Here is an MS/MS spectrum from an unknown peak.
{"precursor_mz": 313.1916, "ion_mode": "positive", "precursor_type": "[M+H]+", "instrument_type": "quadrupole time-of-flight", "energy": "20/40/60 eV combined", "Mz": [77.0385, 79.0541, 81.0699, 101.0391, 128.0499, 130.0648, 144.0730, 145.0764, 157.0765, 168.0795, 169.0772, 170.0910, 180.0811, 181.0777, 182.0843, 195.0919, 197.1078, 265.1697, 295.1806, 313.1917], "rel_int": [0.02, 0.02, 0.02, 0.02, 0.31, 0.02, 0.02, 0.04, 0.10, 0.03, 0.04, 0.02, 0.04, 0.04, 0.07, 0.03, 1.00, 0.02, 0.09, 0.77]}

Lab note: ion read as [M+H]+, so M = 313.1916 - 1.0073 = 312.1843 Da.
26 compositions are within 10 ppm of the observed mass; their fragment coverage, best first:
C19H24N2O2 +1.7 ppm, 90%
C10H26FN6O2P +1.4 ppm, 76%
C12H21FN8O +6.7 ppm, 69%
C9H22F2N8O2 +3.0 ppm, 62%
In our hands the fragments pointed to C19H24N2O2: +1.7 ppm, RDBE 9.
Peak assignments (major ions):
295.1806 C19H23N2O+, loss of water (H2O)
197.1078 C13H13N2+, loss of C6H12O2
182.0843 C12H10N2+, loss of C7H15O2
157.0765 C10H9N2+, loss of C9H16O2
128.0499 C9H6N+, loss of C10H19NO2
Substructure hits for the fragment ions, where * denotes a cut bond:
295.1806 *C1(C)CCOCC1C1CCCN1c1ccc2ccccc2n1
197.1078 *C1CCCN1c1ccc2ccccc2n1
182.0843 *CCCN(*)c1ccc2ccccc2n1
157.0765 *CN(*)c1ccc2ccccc2n1
With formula C19H24N2O2, the structure that explains the spectrum is CC1(O)CCOCC1C1CCCN1c1ccc2ccccc2n1.
